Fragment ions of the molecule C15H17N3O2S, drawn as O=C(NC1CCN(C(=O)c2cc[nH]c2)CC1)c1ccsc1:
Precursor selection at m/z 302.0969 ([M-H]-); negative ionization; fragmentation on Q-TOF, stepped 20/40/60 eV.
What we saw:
Mass | Intensity
:--- | :---
82.997 | 28
209.075 | 67
218.093 | 14
302.097 | 100
CCS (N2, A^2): 169.4
